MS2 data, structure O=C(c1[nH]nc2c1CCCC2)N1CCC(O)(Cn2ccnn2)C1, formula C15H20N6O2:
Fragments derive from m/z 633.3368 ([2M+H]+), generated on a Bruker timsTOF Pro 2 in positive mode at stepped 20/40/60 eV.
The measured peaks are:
strong (>30%): 317.172 [C15H21N6O2+]
medium (5-30%): 149.072 [C8H9N2O+] 169.110 [C7H13N4O+] 190.099 [C10H12N3O+]
weak (<5%): 82.064 [C5H8N+] 98.060 [C5H8NO+] 151.097 [C7H11N4+] 289.168
CCS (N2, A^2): 240.4
